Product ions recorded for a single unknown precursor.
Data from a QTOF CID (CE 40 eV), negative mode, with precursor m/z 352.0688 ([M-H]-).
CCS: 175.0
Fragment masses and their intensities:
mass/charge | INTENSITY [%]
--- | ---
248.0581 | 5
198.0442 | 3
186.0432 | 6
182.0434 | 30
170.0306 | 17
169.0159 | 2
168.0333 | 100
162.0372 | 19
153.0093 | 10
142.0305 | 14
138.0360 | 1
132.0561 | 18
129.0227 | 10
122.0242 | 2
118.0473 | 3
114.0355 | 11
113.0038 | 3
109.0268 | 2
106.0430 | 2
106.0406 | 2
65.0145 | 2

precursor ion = C13H14ClF3N3O3-
formula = C13H15ClF3N3O3
smiles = Cc1nn(CC(=O)N2CC(C(=O)O)C(C(F)(F)F)C2)c(C)c1Cl
